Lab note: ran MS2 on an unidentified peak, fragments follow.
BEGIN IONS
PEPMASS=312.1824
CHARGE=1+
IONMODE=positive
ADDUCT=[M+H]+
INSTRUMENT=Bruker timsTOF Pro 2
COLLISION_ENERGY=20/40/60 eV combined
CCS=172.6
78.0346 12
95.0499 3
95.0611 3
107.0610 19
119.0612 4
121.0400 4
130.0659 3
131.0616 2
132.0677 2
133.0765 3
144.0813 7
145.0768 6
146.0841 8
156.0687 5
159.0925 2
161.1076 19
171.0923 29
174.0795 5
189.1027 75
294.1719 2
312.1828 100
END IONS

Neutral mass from [M+H]+: 312.1824 - 1.0073 = 311.1751 Da.
20 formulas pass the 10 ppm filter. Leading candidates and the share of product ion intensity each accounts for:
C17H21N5O +1.6 ppm, 100%
C14H22FN5O2 -2.0 ppm, 87%
C15H26N3O2P -3.7 ppm, 87%
C14H25N5OS -9.2 ppm, 83%
C10H26N5O4P +9.3 ppm, 56%
Taking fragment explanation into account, C17H21N5O ranks highest (+1.6 ppm; RDBE 10).
Can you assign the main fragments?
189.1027 C11H13N2O+, loss of C6H9N3
171.0923 C11H11N2+, loss of C6H11N3O
161.1076 C10H13N2+, loss of C7H9N3O
146.0841 C9H10N2+, loss of C8H12N3O
144.0813 C10H10N+, loss of C7H12N4O
107.0610 C6H7N2+, loss of C11H15N3O
78.0346 C5H4N+, loss of C12H18N4O
Structural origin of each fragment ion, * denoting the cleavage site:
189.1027 *C(=O)C1CN(c2ccccn2)CC1C
161.1076 *C1CN(c2ccccn2)CC1C
146.0841 *C1CN(c2ccccn2)CC1*
107.0610 *CCc1cnccn1
Formula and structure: C17H21N5O; c1cccnc1N1CC(C)C(C(=O)NCCc2cnccn2)C1
